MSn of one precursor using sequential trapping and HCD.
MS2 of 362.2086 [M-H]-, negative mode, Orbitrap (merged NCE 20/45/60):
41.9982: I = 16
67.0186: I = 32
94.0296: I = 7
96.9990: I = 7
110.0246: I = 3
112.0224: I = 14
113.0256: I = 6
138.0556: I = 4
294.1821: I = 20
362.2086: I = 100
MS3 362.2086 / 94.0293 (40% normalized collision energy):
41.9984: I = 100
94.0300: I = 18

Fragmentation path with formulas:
C19H28N3O4-, minus C14H24N2O3 gives C5H4NO-
formula	C19H29N3O4
smiles	O1CCN(C2(CNC(=O)C(C)NC(=O)c3ccoc3)CCCCC2)CC1
